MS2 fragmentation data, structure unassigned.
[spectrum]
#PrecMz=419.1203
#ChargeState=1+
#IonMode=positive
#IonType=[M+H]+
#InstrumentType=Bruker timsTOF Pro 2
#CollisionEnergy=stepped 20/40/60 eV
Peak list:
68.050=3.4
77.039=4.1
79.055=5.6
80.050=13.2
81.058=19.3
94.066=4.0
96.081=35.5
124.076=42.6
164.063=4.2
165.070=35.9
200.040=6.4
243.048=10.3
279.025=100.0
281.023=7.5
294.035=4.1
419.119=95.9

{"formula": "C21H23ClN2O3S", "rdbe": "11", "smiles": "CCc1onc(C)c1CNC(c1ccc(Cl)cc1)c1cccc(S(C)(=O)=O)c1"}
